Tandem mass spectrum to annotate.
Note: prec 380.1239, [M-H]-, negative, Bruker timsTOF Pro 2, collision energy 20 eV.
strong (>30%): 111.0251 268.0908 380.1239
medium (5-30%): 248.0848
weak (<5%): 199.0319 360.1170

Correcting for [M-H]-, the parent compound comes out at 380.1239 + 1.0073 = 381.1312 Da.
Taking C18H18F3N3O3 from the 116 candidates at 10 ppm (+3.0 ppm error, RDBE 10).
Top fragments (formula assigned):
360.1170 C18H16F2N3O3-, loss of hydrogen fluoride (FH)
268.0908 C12H12F2N3O2-, loss of C6H5FO
199.0319 C8H5F2N2O2-, loss of C10H12FNO
111.0251 C6H4FO-, loss of C12H13F2N3O2
Fragment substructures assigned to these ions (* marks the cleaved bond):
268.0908 *C1CCN(C(=O)Nc2cccnc2OCC(F)F)C1
199.0319 *C(=O)Nc1cccnc1OCC(F)F
111.0251 *Oc1cccc(F)c1
ID: O=C(Nc1cccnc1OCC(F)F)N1CCC(Oc2cccc(F)c2)C1  FORMULA: C18H18F3N3O3
